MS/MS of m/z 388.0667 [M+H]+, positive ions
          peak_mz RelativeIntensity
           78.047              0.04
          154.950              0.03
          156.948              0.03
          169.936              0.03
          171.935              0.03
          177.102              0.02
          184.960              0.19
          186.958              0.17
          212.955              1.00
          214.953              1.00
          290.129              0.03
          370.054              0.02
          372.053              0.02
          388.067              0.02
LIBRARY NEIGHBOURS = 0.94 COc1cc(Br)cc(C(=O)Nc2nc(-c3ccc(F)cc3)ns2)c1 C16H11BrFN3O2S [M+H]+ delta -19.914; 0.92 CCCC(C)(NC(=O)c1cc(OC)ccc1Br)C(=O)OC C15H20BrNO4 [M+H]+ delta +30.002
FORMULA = C18H18BrN3O2
PRECURSOR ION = C18H19BrN3O2+
SMILES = COc1ccc(Br)c(C(=O)Nc2nc3ccccc3n2CCC)c1
NAME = 2-bromo-5-methoxy-N-(1-propyl-1H-1,3-benzodiazol-2-yl)benzamide
INSTRUMENT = Bruker timsTOF Pro 2
COLLISION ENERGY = 40 eV
CCS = 179.7
